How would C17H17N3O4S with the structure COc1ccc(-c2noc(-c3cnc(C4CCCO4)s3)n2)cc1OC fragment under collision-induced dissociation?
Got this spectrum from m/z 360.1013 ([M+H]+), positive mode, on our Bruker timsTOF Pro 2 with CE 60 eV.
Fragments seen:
80.0500=11.5
96.0033=13.1
110.0064=19.0
124.0220=16.2
125.0602=11.7
136.0226=100.0
137.0299=55.8
177.0663=20.7
